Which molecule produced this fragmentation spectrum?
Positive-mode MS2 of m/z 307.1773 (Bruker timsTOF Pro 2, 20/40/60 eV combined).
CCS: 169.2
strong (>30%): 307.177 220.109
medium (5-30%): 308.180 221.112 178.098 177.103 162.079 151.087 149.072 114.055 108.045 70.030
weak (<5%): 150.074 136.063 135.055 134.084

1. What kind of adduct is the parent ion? [M+H]+
2. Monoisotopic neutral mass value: 306.1692
3. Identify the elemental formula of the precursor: C15H23N4O3+
4. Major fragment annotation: 220.109 C11H14N3O2+, 178.098 C9H12N3O+, 177.103 C10H13N2O+, 151.087 C8H11N2O+, 149.072 C8H9N2O+, 114.055 C5H8NO2+, 108.045 C6H6NO+, 70.030 C3H4NO+
5. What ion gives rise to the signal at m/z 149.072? C8H9N2O+
6. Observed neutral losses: C4H9NO (morpholine) to 220.109
7. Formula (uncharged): C15H22N4O3
8. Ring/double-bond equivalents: 7
9. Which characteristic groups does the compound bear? methoxy; aniline nitrogen; urea; pyridine; piperazine; morpholine
10. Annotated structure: COc1ccc(N2CCN(C(=O)N3CCOCC3)CC2)nc1
